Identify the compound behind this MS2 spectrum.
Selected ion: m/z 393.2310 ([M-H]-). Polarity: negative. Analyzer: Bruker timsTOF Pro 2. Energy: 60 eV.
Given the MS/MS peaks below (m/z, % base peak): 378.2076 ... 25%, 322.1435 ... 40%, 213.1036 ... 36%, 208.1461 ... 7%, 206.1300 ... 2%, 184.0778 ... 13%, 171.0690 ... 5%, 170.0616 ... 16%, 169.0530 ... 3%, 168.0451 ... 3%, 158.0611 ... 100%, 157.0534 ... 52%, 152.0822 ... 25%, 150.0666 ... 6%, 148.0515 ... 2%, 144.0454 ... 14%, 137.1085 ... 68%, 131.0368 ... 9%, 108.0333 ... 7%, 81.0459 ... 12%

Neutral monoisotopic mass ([M-H]-): 393.2310 + 1.0073 = 394.2383 Da
46 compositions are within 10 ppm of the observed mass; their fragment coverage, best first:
C23H30N4O2 +3.6 ppm, 100%
C18H31ClN8 +5.7 ppm, 99%
C16H27FN10O +7.5 ppm, 91%
C20H31FN4O3 +0.7 ppm, 90%
Most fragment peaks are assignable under C23H30N4O2, so it is kept (+3.6 ppm, RDBE 11).
Going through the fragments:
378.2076 C22H26N4O2-, loss of a methyl radical (CH3)
322.1435 C18H18N4O2-, loss of C5H11
213.1036 C13H13N2O-, loss of C10H16N2O
170.0616 C11H8NO-, loss of C12H21N3O
158.0611 C10H8NO-, loss of C13H21N3O
152.0822 C7H10N3O-, loss of C16H19NO
137.1085 C8H13N2-, loss of C15H16N2O2
Q: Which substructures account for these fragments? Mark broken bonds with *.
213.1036 *Oc1ccc2[nH]cc(C3CCN(*)CC3)c2c1
158.0611 *C(*)c1c[nH]c2ccc(OC)cc12
137.1085 *c1cn(C(C)(C)C)nc1C
Formula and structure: C23H30N4O2; COc1ccc2[nH]cc(C3CCN(C(=O)c4cn(C(C)(C)C)nc4C)CC3)c2c1
